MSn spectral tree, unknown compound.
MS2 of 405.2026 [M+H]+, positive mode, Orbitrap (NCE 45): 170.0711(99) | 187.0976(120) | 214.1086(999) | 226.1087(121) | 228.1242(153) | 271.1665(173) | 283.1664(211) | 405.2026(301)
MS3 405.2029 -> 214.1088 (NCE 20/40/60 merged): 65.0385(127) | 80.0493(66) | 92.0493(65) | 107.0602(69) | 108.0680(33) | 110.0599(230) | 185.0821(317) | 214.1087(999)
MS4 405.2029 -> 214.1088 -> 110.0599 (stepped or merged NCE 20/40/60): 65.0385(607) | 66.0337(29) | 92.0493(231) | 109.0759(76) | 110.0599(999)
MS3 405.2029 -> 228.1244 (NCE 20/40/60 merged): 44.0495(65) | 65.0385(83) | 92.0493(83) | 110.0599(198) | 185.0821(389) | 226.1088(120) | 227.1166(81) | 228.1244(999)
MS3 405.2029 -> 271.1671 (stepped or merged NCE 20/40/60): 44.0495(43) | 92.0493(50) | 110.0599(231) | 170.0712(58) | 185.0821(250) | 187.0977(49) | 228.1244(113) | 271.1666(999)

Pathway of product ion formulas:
C22H25N6O2+ -(C11H13NO2)-> C11H12N5+
C22H25N6O2+ -(C10H11NO2)-> C12H14N5+
C22H25N6O2+ -(C8H6O2)-> C14H19N6+
Molecular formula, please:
C22H24N6O2
Give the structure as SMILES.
Cc1ccnc(Nc2ccc(N3CCN(C(=O)COc4ccccc4)CC3)nn2)c1
